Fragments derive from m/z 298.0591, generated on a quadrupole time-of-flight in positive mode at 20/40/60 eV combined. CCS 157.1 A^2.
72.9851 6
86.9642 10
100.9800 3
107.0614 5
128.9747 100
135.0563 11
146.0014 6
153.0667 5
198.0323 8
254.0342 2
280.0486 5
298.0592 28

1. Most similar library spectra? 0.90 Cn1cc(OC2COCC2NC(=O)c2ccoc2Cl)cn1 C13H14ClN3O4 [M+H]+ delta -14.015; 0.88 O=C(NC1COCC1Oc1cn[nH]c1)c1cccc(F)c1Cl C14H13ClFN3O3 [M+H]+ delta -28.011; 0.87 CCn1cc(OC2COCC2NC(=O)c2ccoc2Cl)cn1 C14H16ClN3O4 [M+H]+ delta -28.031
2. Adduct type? [M+H]+
3. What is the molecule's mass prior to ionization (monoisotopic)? 297.0516
4. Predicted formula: C12H12ClN3O4
5. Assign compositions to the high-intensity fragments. 280.0486 C12H11ClN3O3+, 198.0323 C9H9ClNO2+, 153.0667 C7H9N2O2+, 146.0014 C5H5ClNO2+, 128.9747 C5H2ClO2+, 72.9851 C3H2Cl+
6. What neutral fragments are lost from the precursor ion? H2O (water) to 280.0486
7. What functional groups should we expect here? amide; furan; pyrazole; aryl chloride
8. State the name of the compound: 2-chloro-N-[(3S,4S)-4-(1H-pyrazol-4-yloxy)oxolan-3-yl]furan-3-carboxamide
9. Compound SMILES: O=C(NC1COCC1Oc1cn[nH]c1)c1ccoc1Cl
